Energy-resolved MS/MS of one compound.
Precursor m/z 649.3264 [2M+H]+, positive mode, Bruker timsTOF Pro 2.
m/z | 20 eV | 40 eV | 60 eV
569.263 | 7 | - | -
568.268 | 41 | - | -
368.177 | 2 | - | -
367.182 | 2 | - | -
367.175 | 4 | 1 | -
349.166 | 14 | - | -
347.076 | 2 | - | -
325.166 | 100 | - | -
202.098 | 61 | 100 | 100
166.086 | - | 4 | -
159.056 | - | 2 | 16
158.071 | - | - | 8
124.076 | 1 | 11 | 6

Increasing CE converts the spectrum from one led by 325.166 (C18H21N4O2+) to one led by 202.098 (C11H12N3O+).
List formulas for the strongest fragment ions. 325.166 C18H21N4O2+, 202.098 C11H12N3O+, 159.056 C9H7N2O+, 124.076 C7H10NO+. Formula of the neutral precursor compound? C18H20N4O2. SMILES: Cc1ccc2[nH]nc(C(=O)N3CCOCC3c3cccn3C)c2c1.
